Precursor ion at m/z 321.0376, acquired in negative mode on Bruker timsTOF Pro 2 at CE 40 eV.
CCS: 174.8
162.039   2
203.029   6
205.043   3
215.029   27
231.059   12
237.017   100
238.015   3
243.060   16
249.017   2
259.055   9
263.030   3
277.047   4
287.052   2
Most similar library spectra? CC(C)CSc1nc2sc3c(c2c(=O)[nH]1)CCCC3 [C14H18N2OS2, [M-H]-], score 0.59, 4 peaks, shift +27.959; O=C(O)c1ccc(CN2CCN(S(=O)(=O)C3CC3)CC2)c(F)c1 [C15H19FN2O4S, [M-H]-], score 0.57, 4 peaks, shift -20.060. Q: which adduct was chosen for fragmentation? [M-H]-. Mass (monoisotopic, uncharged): 322.0446. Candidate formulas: C14H14N2O3S2 (+0.9 ppm), C10H10F3N4O3P (+1.9 ppm), C12H19O4PS2 (-4.2 ppm), C15H15O4PS (+6.2 ppm), C18H10O6 (-8.9 ppm); 99 CHNOPSFCl formulas within 10 ppm. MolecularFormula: C14H14N2O3S2. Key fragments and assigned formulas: 277.047 C13H13N2OS2-; 237.017 C10H9N2OS2-; 203.029 C10H7N2OS-. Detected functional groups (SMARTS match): lactone, thioether, thiophene, pyrimidine. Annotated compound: 5-[(2-oxooxolan-3-yl)sulfanyl]-8-thia-4,6-diazatricyclo[7.4.0.0,2,7]trideca-1(9),2(7),5-trien-3-one. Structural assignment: O=C1OCCC1Sc1nc2sc3c(c2c(=O)[nH]1)CCCC3.
